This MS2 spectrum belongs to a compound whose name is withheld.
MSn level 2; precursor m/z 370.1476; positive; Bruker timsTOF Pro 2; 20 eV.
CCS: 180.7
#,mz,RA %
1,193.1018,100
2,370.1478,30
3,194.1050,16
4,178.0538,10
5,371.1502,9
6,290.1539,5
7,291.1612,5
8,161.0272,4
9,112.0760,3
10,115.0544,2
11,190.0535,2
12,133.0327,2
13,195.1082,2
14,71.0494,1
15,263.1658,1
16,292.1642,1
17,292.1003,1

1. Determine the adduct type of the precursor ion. [M+H]+
2. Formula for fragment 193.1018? C15H13+
3. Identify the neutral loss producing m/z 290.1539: CH4O2S
4. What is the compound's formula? C21H23NO3S
5. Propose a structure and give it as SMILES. CS(=O)(=O)C1(C(=O)N2Cc3ccccc3C(c3ccccc3)C2)CCC1
